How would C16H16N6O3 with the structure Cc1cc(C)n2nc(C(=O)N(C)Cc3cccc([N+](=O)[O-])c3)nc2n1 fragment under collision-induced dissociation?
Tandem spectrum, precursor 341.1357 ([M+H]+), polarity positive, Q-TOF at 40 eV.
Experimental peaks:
BIG PEAKS (> 30 %) at m/z 90.047 [C7H6+]	136.040 [C7H6NO2+].
MID-SIZE PEAKS (5–30 %) at m/z 89.039 [C7H5+]	175.062 [C8H7N4O+]	188.094 [C9H10N5+].
SMALL PEAKS (≤ 5 %) at m/z 78.047 [C6H6+]	107.061 [C6H7N2+]	237.114	238.122	341.135 [C16H17N6O3+].
